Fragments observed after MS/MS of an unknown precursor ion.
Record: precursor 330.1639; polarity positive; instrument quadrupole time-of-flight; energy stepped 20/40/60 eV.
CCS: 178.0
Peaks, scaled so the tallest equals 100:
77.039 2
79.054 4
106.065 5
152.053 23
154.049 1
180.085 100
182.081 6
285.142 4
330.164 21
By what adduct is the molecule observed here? [M+H]+
What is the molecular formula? C18H23N3OS
Propose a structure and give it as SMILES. NC(=O)C(NCCCc1nc2c(s1)CCCC2)c1ccccc1
